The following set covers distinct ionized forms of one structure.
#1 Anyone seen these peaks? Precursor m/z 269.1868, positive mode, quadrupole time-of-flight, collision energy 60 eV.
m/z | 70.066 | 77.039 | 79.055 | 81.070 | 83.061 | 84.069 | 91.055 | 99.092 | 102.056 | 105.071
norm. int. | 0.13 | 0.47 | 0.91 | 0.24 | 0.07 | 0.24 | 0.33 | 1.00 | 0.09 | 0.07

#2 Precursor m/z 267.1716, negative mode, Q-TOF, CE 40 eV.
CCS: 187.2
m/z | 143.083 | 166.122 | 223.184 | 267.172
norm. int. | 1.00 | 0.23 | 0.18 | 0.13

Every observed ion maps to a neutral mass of 268.1795 from 269.1868 as [M+H]+, 268.1789 from 267.1716 as [M-H]-.
- Elemental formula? C14H24N2O3
- Annotate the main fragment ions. from the [M+H]+ precursor, 99.092 C5H11N2+, 91.055 C7H7+, 81.070 C6H9+, 79.055 C6H7+, 77.039 C6H5+
- Compound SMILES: O=C(O)CN1CCN(C(=O)CCC2CCCC2)CC1
